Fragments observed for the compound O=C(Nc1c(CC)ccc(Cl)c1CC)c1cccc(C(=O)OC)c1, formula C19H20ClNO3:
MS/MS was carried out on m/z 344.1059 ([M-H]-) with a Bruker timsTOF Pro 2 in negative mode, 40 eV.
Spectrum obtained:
[326.0947, 100][C19H17ClNO2-]  [135.0454, 78][C8H7O2-]  [208.0535, 71][C11H11ClNO-]  [344.1049, 48][C19H19ClNO3-]  [120.0219, 37]  [193.0297, 33]  [311.0723, 29][C18H14ClNO2-]  [267.0820, 21]  [290.1193, 10][C19H16NO2-]  [76.0321, 7][C6H4-]  [172.0774, 4][C11H10NO-]  [192.0588, 4][C11H11ClN-]  [253.0667, 4]  [262.0875, 3][C17H12NO2-]
